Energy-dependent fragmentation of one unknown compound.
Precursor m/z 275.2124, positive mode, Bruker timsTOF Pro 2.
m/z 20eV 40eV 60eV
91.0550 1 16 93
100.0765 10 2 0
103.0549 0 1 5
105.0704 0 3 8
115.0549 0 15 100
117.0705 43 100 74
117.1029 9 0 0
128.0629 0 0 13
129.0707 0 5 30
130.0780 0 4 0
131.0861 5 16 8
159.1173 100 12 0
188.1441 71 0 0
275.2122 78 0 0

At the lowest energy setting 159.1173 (C12H15+) is the base peak; at the highest, 115.0549 (C9H7+) is.
Q: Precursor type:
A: [M+H]+
Q: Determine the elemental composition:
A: C17H26N2O
Q: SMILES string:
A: c1ccccc1C1CC(NCC(C)(C)C(N)=O)C1(C)C
